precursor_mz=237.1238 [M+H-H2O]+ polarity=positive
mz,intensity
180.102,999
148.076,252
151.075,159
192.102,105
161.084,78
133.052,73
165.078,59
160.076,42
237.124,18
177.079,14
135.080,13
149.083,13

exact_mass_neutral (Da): 254.1267. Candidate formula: C12H18N2O4. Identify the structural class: Benzenoids > Benzene and substituted derivatives > Methoxybenzenes. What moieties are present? amide, alcohol, methoxy, primary amine, benzene ring. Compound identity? midodrine. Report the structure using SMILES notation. COc1ccc(OC)c(C(O)CNC(=O)CN)c1. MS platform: Orbitrap ID-X. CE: NCE 30%.
